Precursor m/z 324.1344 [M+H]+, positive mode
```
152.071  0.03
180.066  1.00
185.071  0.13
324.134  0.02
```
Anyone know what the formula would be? C18H17N3O3
Resolved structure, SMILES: Cc1cc(=O)c(OCC(=O)Nc2cccc3cccnc23)cn1C
MS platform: Orbitrap ID-X
Collision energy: 20% (normalized)
